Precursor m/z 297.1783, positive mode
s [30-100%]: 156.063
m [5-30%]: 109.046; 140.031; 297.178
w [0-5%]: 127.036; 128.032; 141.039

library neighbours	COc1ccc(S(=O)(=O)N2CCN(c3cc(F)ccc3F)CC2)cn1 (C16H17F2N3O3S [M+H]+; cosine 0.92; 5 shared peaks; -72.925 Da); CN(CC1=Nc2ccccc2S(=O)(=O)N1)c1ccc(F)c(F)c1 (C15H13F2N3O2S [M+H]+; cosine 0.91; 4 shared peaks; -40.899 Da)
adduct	[M+H]+
neutral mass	296.1700
formula	C16H22F2N2O
smiles	C1(NC(=O)CN(C)c2c(F)cccc2F)CCCCCC1
instrument	Bruker timsTOF Pro 2
collision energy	stepped 20/40/60 eV
